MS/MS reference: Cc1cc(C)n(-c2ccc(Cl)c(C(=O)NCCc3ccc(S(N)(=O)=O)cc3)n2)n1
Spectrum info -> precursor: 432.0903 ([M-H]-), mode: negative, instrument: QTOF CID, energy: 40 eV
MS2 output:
{78.974: 158 = HNO2S-, 154.009: 34, 169.020: 25, 170.029: 308 = C7H8NO2S-, 182.028: 66 = C8H8NO2S-, 225.034: 999 = C9H9N2O3S-}
